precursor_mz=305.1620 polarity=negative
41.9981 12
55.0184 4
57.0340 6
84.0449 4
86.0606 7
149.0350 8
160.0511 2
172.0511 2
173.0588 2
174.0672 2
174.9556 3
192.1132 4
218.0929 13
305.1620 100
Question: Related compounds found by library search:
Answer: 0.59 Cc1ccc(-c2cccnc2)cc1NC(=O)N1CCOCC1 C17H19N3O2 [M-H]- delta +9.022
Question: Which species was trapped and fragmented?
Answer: [M-H]-
Question: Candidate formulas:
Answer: C15H22N4O3 (+0.3 ppm), C13H24F2N4S (+1.0 ppm), C10H23ClN8O (+3.1 ppm), C10H22F4N4O2 (+4.5 ppm), C14H26O7 (+4.6 ppm); 8 CHNOPSFCl formulas within 5 ppm
Question: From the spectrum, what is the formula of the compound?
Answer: C15H22N4O3
Question: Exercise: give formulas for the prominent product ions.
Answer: 218.0929 C11H12N3O2-; 86.0606 C4H8NO-; 41.9981 CNO-
Question: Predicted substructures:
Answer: alcohol, urea, pyridine, morpholine
Question: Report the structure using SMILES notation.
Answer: Cc1nc(N2CCOCC2)ccc1NC(=O)N1CC(CO)C1
Question: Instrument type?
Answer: Orbitrap ID-X
Question: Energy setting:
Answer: stepped or merged NCE 20/45/60
